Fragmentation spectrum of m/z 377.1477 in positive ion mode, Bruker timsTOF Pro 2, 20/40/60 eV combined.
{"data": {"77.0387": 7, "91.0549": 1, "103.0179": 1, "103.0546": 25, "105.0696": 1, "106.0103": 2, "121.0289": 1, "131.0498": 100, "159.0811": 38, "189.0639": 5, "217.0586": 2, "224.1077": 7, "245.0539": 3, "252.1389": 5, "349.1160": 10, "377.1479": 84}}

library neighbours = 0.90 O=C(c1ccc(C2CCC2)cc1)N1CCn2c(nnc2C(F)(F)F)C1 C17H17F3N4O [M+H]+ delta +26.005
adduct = [M+H]+
neutral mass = 376.1399
formula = C20H19F3N2O2
precursor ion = C20H20F3N2O2+
smiles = O=C(NCC(F)(F)F)c1ccc(NC(=O)c2ccc(C3CCC3)cc2)cc1
name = 4-cyclobutyl-N-{4-[(2,2,2-trifluoroethyl)carbamoyl]phenyl}benzamide
